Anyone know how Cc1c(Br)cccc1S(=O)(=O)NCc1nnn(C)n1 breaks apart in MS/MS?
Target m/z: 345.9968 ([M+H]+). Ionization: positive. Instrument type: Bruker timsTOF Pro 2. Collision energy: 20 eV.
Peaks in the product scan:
strong (>30%): 345.9976 327.9873 232.9269 168.9653
medium (5-30%): 196.9709 176.0240 69.0457
